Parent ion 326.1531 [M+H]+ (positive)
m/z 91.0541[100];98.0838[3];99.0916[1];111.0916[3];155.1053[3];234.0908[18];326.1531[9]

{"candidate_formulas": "C15H23N3O3S (-0.6 ppm), C18H19F4N (+1.4 ppm), C9H24N7O2PS (+2.6 ppm), C16H24NO4P (+4.7 ppm); 18 CHNOPSFCl formulas within 5 ppm", "formula": "C15H23N3O3S", "fragments": "234.0908 C8H16N3O3S+; 98.0838 C5H10N2+; 91.0541 C7H7+", "rdbe": "6", "name": "N-benzyl-N-[2-(4-methylpiperazin-1-yl)-2-oxoethyl]methanesulfonamide", "smiles": "CN1CCN(C(=O)CN(Cc2ccccc2)S(C)(=O)=O)CC1", "instrument": "Orbitrap ID-X", "collision_energy": "30% (normalized)"}
